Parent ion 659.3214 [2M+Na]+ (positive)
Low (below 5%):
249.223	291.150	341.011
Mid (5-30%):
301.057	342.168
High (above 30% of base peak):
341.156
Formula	C14H21F3N4O
Rdbe	5
Instrument	Bruker timsTOF Pro 2
Collision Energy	40 eV
Ccs	223.5
